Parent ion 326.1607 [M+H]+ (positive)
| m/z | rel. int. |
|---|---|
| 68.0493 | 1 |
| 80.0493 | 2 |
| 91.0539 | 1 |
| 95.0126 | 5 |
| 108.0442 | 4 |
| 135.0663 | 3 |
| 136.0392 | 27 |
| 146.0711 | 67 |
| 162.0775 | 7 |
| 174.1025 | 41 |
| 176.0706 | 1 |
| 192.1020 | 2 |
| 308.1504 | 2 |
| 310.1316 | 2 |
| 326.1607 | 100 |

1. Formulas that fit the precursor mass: C17H27NOS2 (+0.1 ppm), C17H19N5O2 (-1.4 ppm), C9H21ClFN9O (-2.3 ppm); 16 CHNOPSFCl formulas within 5 ppm
2. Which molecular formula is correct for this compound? C17H19N5O2
3. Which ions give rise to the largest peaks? 174.1025 C10H12N3+, 146.0711 C8H8N3+, 136.0392 C7H6NO2+, 108.0442 C6H6NO+
4. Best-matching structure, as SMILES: CCn1c(CCNC(=O)c2ccc(OC)nc2)nc2cccnc21
5. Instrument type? Orbitrap ID-X
6. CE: stepped or merged NCE 15/20/45/60
